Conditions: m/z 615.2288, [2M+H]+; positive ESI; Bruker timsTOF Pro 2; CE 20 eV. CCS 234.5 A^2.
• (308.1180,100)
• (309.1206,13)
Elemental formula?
C13H17N5O2S
